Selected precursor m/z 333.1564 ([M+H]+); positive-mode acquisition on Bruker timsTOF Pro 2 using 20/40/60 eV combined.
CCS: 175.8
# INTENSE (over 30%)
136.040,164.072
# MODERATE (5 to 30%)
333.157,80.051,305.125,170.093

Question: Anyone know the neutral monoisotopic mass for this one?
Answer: 332.1485
Question: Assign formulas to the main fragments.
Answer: 305.125 C14H17N4O4+, 170.093 C7H12N3O2+, 164.072 C9H10NO2+, 136.040 C7H6NO2+, 80.051 C5H6N+
Question: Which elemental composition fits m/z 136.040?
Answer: C7H6NO2+
Question: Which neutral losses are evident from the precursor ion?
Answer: C2H4 (ethylene) to 305.125
Question: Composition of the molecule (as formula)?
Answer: C16H20N4O4
Question: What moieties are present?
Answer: amide; imide; urea; pyridine; piperidine
Question: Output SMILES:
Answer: CCOc1nccc(C)c1C(=O)N1CCCC2(C1)NC(=O)NC2=O
